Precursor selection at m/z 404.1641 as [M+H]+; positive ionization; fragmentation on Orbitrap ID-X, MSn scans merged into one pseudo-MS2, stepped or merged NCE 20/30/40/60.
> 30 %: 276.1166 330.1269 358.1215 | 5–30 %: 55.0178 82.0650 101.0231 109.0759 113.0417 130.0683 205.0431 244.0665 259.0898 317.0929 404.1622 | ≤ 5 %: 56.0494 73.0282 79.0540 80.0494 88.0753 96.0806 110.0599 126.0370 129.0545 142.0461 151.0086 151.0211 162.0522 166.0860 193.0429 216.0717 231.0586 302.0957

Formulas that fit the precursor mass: C20H25N3O4S (+0.6 ppm), C23H22ClN5 (+1.1 ppm), C16H28ClF2NO6 (-1.2 ppm), C13H22FN9O3S (+4.4 ppm); 61 CHNOPSFCl formulas within 5 ppm
Formula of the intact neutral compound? C20H25N3O4S
Precursor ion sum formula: C20H26N3O4S+
Annotate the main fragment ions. 358.1215 C18H20N3O3S+, 330.1269 C17H20N3O2S+, 276.1166 C14H18N3OS+, 259.0898 C14H15N2OS+, 244.0665 C13H12N2OS+
SMILES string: CCOC(=O)CCC(=O)N1CCC(c2nnc(-c3ccccc3OC)s2)CC1
